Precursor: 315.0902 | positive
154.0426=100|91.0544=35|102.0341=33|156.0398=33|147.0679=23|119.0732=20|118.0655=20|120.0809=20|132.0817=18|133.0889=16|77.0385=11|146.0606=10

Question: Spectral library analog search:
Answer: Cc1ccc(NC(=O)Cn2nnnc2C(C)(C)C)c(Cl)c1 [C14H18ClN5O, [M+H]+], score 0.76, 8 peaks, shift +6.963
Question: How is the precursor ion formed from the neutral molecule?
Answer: [M+H]+
Question: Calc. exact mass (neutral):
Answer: 314.0822
Question: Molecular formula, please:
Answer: C17H15ClN2O2
Question: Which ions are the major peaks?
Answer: 154.0426 C8H9ClN+; 119.0732 C8H9N+; 118.0655 C8H8N+; 102.0341 C7H4N+; 91.0544 C7H7+
Question: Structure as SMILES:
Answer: Cc1cc(Cl)cc(C)c1NC(=O)COc1ccc(C#N)cc1
Question: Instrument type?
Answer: Bruker timsTOF Pro 2
Question: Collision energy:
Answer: 60 eV
Question: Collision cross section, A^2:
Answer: 181.6
